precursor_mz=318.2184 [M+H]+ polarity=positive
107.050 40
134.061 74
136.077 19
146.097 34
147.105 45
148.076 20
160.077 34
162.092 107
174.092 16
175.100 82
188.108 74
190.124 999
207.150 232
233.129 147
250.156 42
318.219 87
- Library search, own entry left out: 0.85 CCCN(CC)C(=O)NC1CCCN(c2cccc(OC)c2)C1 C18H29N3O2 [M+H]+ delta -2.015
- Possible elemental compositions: C11H27N9S (+0.3 ppm), C15H28FN3O3 (-1.1 ppm), C18H27N3O2 (+2.5 ppm), C13H27F4N3O (+6.6 ppm), C15H31N3O2S (-8.1 ppm); 12 CHNOPSFCl formulas within 10 ppm
- State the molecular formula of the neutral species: C18H27N3O2
- Main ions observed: 233.129 C13H17N2O2+, 207.150 C12H19N2O+, 190.124 C12H16NO+
- Can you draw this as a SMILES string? C=CC(C)(C)NC(=O)NC1CCCN(c2cccc(OC)c2)C1
- MS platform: Bruker timsTOF Pro 2
- Which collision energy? stepped 20/40/60 eV
- CCS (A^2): 186.7
